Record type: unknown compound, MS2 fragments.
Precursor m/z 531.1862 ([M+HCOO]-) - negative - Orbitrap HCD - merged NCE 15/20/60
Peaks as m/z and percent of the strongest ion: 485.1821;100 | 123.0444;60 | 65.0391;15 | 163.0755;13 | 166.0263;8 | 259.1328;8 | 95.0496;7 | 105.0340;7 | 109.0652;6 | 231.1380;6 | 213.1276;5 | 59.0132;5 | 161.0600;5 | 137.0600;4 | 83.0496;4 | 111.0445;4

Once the [M+HCOO]- adduct is accounted for, M = 531.1862 - 44.9982 = 486.1880 Da.
The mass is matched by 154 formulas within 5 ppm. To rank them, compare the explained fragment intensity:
C20H31N4O8P +0.1 ppm, 61%
C25H25F3N4O3 +0.3 ppm, 61%
C21H31ClN4O7 -0.3 ppm, 61%
C23H22N10O3 +0.7 ppm, 61%
C26H30O9 -2.0 ppm, 61%
Candidate C26H30O9 preferred (-2.0 ppm, RDBE 12); candidates such as C23H22N10O3 achieve the same coverage only with more heteroatom kinds.
Top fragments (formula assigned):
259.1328 C16H19O3-, loss of C11H12O8
166.0263 C8H6O4-, loss of C19H25O7
163.0755 C10H11O2-, loss of C17H20O9
123.0444 C7H7O2-, loss of C20H24O9
65.0391 C5H5-, loss of C22H26O11
These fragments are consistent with Rutaevin, C26H30O9 (CC1(C)OC2CC(=O)OCC23C1C(=O)C(O)C1(C)C3CCC2(C)C(c3ccoc3)OC(=O)C3OC321).
Which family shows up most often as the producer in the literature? Rutaceae
